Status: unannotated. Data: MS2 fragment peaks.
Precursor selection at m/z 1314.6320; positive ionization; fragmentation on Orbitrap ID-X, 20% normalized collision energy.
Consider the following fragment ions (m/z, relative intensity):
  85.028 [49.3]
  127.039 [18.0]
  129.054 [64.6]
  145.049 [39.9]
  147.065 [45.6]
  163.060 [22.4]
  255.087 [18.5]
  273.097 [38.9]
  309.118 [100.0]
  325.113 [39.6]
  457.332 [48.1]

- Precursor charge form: [M+NH4]+
- Proposed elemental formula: C60H96O30
- SMILES: CC1OC(OC2C(CO)OC(OCC3OC(OC(=O)C45CCC(C)(C)CC4C4=CCC6C7(C)CC(O)C(OC8OC(CO)C(O)C(O)C8O)C(C)(C(=O)O)C7CCC6(C)C4(C)CC5)C(OC4OC(CO)C(O)C(O)C4O)C(O)C3O)C(O)C2O)C(O)C(O)C1O
